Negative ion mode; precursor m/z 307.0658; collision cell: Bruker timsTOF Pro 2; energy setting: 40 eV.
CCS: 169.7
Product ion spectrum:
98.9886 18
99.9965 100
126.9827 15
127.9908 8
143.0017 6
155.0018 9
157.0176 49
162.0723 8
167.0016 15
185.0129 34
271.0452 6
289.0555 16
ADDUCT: [M-H]-
FORMULA: C15H14ClFN2O2
SMILES: O=C(c1cc(Cl)c[nH]1)N1CC(O)CC1c1ccc(F)cc1
